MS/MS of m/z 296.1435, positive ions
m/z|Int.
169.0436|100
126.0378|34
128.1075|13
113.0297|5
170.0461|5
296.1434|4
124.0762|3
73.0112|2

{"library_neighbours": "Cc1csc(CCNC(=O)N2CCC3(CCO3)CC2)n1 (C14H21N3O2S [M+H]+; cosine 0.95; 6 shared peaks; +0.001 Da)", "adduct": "[M+H]+", "neutral_mass": "295.1354", "formula": "C14H21N3O2S", "fragments": "169.0436 C7H9N2OS+; 128.1075 C7H14NO+; 126.0378 C6H8NS+; 113.0297 C5H7NS+", "smiles": "Cc1csc(CCNC(=O)N2CCOCC2C2CC2)n1", "instrument": "Bruker timsTOF Pro 2", "collision_energy": "20/40/60 eV combined", "ccs": "167.6"}
